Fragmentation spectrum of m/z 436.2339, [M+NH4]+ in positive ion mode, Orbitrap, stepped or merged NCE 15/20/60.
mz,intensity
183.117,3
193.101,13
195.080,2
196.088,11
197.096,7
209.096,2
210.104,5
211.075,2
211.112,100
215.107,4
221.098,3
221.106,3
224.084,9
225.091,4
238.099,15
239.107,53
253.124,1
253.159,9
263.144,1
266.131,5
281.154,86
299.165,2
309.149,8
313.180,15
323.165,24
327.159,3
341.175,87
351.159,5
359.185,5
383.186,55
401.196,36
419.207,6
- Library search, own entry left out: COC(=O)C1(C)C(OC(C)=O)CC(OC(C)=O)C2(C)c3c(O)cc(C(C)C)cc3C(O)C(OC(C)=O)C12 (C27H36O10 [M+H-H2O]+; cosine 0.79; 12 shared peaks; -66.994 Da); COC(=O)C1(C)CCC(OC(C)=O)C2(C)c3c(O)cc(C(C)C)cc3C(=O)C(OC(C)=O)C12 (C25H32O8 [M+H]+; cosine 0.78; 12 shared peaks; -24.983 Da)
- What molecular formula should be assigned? C23H30O7
- Into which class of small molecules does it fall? Diterpenoids
- 2D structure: COC(=O)C1(C)CCC(=O)C2(C)c3c(O)cc(C(C)C)cc3C(O)C(OC(C)=O)C12
